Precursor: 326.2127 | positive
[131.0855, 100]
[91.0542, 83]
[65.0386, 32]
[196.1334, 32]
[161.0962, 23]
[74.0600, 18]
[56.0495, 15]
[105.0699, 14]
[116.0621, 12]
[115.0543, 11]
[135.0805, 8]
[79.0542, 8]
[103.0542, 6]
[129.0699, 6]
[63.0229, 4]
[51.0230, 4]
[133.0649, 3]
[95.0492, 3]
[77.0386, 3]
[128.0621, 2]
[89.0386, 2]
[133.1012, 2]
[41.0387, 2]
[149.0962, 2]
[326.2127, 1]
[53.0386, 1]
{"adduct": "[M+H]+", "formula": "C21H27NO2", "fragments": "196.1334 C11H18NO2+; 161.0962 C11H13O+; 131.0855 C10H11+; 91.0542 C7H7+; 65.0386 C5H5+", "diagnostic_ions": "91.0542 = benzyl/tropylium", "rdbe": "9", "groups": "alcohol, secondary amine, benzene ring", "smiles": "CCc1ccccc1OCC(O)CNC1CCCc2ccccc21", "instrument": "Orbitrap ID-X, MSn scans merged into one pseudo-MS2", "collision_energy": "merged NCE 15/20/40/60"}
